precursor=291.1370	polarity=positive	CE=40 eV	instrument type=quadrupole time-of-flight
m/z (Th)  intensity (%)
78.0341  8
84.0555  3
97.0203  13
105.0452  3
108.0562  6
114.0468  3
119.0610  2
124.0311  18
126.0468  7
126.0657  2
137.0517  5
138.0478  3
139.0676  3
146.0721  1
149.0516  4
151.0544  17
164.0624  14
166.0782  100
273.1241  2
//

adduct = [M+H]+
formula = C13H15FN6O
smiles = CC(=O)Nc1ccn(C2CCN(c3ncc(F)cn3)C2)n1
